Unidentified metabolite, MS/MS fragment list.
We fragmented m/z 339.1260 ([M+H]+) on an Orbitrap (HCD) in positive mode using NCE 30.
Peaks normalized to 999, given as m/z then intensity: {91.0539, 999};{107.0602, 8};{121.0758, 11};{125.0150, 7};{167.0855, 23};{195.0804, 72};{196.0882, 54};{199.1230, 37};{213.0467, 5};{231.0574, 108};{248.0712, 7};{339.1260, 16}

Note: [M+H]+ assumed; M = 339.1260 - 1.0073 = 338.1187 Da.
Mass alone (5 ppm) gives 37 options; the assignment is C20H19ClN2O, error +0.4 ppm, RDBE 12.
Interpreting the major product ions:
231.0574 C14H12ClO+, loss of C6H8N2
199.1230 C13H15N2+, loss of C7H5ClO
195.0804 C14H11O+, loss of C6H9ClN2
91.0539 C7H7+, loss of C13H13ClN2O; benzyl/tropylium
Thus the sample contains N-[2-(benzyloxy)-5-chlorobenzyl]-N-(4-pyridinylmethyl)amine (C20H19ClN2O), drawn as Clc1ccc(OCc2ccccc2)c(CNCc2ccncc2)c1.
